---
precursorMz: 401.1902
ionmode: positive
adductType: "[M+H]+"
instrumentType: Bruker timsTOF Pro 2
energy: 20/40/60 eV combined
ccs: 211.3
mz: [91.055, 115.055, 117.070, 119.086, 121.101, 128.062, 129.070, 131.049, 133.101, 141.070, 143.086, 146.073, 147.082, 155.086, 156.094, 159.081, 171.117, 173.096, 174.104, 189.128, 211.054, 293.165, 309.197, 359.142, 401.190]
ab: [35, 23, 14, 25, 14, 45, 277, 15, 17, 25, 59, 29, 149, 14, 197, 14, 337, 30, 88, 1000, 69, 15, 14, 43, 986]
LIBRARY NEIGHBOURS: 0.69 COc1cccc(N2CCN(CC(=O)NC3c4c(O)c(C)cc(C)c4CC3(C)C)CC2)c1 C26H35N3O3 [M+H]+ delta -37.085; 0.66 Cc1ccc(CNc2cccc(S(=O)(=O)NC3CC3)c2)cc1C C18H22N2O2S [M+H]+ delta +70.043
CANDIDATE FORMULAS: C15H28N8OS2 (+0.4 ppm), C22H28N2O3S (+2.1 ppm), C16H33O9P (-8.2 ppm), C13H30Cl2N8O2 (-9.9 ppm); 105 CHNOPSFCl formulas within 10 ppm
FORMULA: C22H28N2O3S
FRAGMENTS: 189.128 C13H17O+; 171.117 C13H15+; 156.094 C12H12+; 147.082 C10H11O+; 129.070 C10H9+
SMILES: c1cc(C(C)C)cc(C(C)C)c1C(=O)Nc1ccc(N2CCCS2(=O)=O)cc1
